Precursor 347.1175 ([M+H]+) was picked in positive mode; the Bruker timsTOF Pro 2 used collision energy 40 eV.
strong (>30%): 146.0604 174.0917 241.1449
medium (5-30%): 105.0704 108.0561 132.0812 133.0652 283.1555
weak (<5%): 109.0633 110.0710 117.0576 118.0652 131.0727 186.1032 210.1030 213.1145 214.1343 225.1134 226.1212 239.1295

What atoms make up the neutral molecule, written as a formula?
C16H18N4O3S
Putative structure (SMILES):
CC(=O)N1CCCc2ccc(S(=O)(=O)N(C)c3cccnn3)cc21
